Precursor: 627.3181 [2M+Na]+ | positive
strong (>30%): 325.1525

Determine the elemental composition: C17H22N2O3. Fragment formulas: 325.1525 C17H22N2NaO3+. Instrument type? Bruker timsTOF Pro 2. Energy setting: 40 eV. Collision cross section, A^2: 258.6.
